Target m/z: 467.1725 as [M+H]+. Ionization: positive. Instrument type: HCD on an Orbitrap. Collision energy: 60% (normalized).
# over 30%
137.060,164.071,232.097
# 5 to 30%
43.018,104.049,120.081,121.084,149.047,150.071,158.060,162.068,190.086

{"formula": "C24H23FN4O5", "precursor_ion": "C24H24FN4O5+", "fragments": "232.097 C13H14NO3+; 190.086 C11H12NO2+; 158.060 C10H8NO+; 137.060 C8H9O2+; 43.018 C2H3O+", "smiles": "COc1cccc(-c2nc(COC(=O)c3nnn(-c4ccc(C)c(F)c4)c3C)c(C)o2)c1OC"}
